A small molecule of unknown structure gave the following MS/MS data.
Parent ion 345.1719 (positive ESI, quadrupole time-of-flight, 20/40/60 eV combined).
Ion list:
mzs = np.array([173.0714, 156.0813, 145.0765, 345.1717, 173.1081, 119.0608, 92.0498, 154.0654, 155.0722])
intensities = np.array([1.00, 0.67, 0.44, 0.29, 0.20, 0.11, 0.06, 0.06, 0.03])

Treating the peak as [M+H]+ leaves a neutral of 345.1719 - 1.0073 = 344.1646 Da.
Only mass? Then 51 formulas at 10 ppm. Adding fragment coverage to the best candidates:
C18H21FN4O2 -0.7 ppm, 99%
C19H25N2O2P -2.2 ppm, 99%
C21H20N4O +2.7 ppm, 99%
C20H25ClN2O -2.7 ppm, 99%
Tied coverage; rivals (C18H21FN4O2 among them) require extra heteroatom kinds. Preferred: C21H20N4O, +2.7 ppm, RDBE 14.
Fragment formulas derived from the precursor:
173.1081 C11H13N2+, loss of C10H8N2O
173.0714 C10H9N2O+, loss of C11H12N2
156.0813 C11H10N+, loss of C10H11N3O
145.0765 C9H9N2+, loss of C12H12N2O
119.0608 C7H7N2+, loss of C14H14N2O
Substructures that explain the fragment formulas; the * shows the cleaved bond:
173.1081 *NCCc1cccc2cccnc12
173.0714 *C(=O)Cc1cn2cccc(C)c2n1
156.0813 *CCc1cccc2cccnc12
145.0765 *Cc1cn2cccc(C)c2n1
Formula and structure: C21H20N4O; C(=O)(Cc1cn2cccc(C)c2n1)NCCc1cccc2cccnc12
